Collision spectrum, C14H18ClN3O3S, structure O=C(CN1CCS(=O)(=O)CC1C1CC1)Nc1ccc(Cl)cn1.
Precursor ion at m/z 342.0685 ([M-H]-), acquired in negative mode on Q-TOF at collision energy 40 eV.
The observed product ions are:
Strong at m/z 127.0066, 184.0284.
Medium at m/z 78.9867.
Weak at m/z 210.0444.
Collision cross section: 179.1
